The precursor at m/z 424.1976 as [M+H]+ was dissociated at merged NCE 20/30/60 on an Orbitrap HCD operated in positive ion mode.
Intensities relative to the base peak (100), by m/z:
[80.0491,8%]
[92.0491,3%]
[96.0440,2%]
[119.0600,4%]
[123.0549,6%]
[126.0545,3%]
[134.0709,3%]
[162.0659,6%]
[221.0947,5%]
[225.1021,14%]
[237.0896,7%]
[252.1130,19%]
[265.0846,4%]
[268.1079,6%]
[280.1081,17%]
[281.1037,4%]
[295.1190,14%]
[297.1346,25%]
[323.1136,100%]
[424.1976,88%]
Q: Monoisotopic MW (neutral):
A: 423.1907
Q: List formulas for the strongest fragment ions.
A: 323.1136 C17H15N4O3+, 297.1346 C16H17N4O2+, 295.1190 C16H15N4O2+, 280.1081 C16H14N3O2+, 252.1130 C15H14N3O+
Q: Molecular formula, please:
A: C22H25N5O4
Q: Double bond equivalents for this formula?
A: 13
Q: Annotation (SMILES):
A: COc1ccc(-c2cc3nc4c(c(=O)n3[nH]2)CCN(C(=O)NCC2CCCO2)C4)cc1
